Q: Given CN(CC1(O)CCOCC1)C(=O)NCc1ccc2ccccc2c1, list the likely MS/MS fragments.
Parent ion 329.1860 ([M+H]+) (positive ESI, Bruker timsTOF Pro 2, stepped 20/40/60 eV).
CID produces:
97.0658 163 C6H9O+
115.0551 159
128.1079 499 C7H14NO+
141.0708 999 C11H9+
146.1183 127 C7H16NO2+
311.1759 823 C19H23N2O2+
CCS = 184.6
